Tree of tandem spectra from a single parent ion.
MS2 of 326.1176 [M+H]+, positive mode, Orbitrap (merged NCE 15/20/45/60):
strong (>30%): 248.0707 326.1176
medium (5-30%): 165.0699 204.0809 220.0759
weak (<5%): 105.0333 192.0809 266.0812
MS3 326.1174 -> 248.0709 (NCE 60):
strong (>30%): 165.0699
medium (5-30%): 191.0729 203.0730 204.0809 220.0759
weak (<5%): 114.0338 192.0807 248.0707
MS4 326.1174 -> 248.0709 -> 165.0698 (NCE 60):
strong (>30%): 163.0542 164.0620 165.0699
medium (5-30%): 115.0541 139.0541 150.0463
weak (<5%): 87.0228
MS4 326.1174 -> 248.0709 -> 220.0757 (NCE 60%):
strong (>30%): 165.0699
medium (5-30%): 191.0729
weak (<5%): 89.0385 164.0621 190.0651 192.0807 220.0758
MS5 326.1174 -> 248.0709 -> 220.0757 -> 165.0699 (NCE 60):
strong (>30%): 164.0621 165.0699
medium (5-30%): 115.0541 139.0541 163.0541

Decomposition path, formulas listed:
C22H16NO2+ -(C6H6)-> C16H10NO2+ -(CO)-> C15H10NO+ -(C2HNO)-> C13H9+
Q: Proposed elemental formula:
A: C22H15NO2
Q: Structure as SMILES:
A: O=C(c1ccccc1)c1c(-c2ccccc2)[nH]c2ccccc2c1=O
